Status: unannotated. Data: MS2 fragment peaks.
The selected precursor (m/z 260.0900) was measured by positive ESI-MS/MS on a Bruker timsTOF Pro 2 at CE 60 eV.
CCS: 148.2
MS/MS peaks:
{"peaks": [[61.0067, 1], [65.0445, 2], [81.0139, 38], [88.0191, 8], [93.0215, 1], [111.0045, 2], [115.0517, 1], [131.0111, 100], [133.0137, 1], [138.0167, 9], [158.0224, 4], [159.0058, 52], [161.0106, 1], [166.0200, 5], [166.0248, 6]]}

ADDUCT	[M+H-CH3OH]+
FORMULA	C13H16F3NO3
SMILES	COCC(C)(CCO)NC(=O)c1cc(F)c(F)cc1F
